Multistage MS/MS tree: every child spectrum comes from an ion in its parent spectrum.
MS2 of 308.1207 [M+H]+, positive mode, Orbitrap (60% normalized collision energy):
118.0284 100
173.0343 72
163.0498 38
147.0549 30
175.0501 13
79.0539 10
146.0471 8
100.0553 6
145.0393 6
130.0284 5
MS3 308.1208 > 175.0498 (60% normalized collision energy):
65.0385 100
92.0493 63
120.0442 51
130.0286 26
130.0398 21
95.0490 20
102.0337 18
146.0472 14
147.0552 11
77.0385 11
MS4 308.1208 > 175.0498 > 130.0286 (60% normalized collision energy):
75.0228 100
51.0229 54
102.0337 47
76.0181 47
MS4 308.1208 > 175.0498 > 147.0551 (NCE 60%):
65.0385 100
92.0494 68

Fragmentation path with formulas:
C15H16F2N3O2+ -(C6H9F2N)-> C9H7N2O2+ -(CH3NO)-> C8H4NO+
C15H16F2N3O2+ -(C6H9F2N)-> C9H7N2O2+ -(CO)-> C8H7N2O+
formula: C15H15F2N3O2
smiles: c12ccc(C(=O)N3CCC(C(F)F)CC3)cc1nc[nH]c2=O
